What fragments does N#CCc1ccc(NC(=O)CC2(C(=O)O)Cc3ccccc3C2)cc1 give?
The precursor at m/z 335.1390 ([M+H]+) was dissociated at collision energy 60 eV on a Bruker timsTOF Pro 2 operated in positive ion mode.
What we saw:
strong (>30%): 131.0627 129.0701 128.0618 106.0657 104.0501 93.0574 91.0558
medium (5-30%): 220.1099 157.0603 144.0539 131.0571 127.0565 116.0480 116.0459 115.0570 103.0544
Collision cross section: 176.1
